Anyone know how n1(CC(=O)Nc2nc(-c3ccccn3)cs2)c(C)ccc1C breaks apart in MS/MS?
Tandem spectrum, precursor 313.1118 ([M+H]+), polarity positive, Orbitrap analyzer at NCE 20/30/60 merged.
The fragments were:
# large (over 30%)
108.0803 [C7H10N+], 136.0755 [C8H10NO+], 178.0433 [C8H8N3S+], 313.1119 [C16H17N4OS+]
# medium (5 to 30%)
67.0538, 81.0694, 110.0595, 151.0319
# small (up to 5%)
79.0538 [C6H7+], 96.0804 [C6H10N+], 134.0598 [C8H8NO+], 136.0211
